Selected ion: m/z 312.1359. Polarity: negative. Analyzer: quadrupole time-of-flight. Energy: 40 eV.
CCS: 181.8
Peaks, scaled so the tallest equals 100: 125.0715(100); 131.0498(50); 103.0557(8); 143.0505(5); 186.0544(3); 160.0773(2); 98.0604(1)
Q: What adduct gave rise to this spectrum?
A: [M-H]-
Q: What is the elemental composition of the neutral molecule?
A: C17H19N3O3
Q: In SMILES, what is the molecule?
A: Cc1c(CNC(=O)N2CC(=O)N(C3CC3)C2)oc2ccccc12
Q: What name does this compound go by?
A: 3-cyclopropyl-N-[(3-methyl-1-benzofuran-2-yl)methyl]-4-oxoimidazolidine-1-carboxamide
